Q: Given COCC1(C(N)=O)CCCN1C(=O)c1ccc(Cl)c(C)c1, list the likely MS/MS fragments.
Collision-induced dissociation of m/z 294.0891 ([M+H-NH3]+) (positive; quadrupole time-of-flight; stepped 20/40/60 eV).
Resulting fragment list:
mz,intensity,formula
153.0107,100,C8H6ClO+
89.0374,19,C7H5+
92.0491,18,C6H6N+
CCS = 169.9
